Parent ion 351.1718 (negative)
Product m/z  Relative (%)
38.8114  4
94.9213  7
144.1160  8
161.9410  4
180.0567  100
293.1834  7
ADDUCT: [M-H]-
CANDIDATE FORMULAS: C21H24N2O3 (+1.1 ppm), C16H30FO5P (-6.9 ppm), C14H29N2O6P (+7.8 ppm); 47 CHNOPSFCl formulas within 10 ppm
FORMULA: C21H24N2O3
GROUPS: amide, benzene ring
SMILES: CC(NC(=O)C1c2ccccc2Oc2ccccc21)C(=O)NC(C)(C)C
INSTRUMENT: Bruker timsTOF Pro 2
COLLISION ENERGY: 60 eV
CCS: 195.3
